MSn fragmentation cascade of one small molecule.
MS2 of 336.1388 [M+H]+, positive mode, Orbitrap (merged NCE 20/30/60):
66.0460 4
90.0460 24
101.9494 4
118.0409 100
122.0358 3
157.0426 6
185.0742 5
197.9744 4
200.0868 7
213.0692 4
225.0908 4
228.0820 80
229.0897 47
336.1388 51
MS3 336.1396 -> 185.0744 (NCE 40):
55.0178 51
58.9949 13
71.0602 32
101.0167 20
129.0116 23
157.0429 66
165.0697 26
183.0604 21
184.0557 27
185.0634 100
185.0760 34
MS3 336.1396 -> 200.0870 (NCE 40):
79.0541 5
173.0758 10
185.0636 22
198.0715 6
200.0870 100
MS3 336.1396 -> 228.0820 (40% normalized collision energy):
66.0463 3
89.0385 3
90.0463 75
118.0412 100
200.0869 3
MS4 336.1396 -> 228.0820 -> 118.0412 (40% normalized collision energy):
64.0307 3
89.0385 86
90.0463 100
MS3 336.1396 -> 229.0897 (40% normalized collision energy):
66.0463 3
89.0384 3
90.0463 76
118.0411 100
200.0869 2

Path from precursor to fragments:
C21H19FNO2+ -(C8H8O2)-> C13H11FN+
C21H19FNO2+ -(C7H8O)-> C14H11FNO+ -(C6H5FN)-> C8H6O+
C21H19FNO2+ -(C7H7O)-> C14H12FNO+
Formula	C21H18FNO2
Smiles	Cc1cccc(OCc2ccc(C(=O)Nc3ccc(F)cc3)cc2)c1
